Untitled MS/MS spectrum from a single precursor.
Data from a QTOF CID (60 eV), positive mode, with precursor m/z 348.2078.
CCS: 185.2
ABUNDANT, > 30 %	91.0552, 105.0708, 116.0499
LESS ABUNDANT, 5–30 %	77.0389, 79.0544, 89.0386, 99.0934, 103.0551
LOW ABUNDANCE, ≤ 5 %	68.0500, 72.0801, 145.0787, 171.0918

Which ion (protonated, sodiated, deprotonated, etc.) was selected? [M+H]+
Anyone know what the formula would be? C22H25N3O
Substructures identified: amide; tertiary amine; nitrile; benzene ring
Resolved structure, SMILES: N#Cc1ccc(CN2CCCN(C(=O)CCc3ccccc3)CC2)cc1
